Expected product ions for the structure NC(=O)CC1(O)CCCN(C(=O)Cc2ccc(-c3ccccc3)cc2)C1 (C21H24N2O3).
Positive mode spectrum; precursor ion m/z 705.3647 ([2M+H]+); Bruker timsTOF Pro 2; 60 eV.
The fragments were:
- strong [above 30% of base peak]: 141.103 [C7H13N2O+]
- medium [5-30%]: 124.074 [C7H10NO+] 159.111 [C7H15N2O2+] 318.147 [C21H20NO2+] 96.082 [C6H10N+]
Ion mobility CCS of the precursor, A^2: 272.6
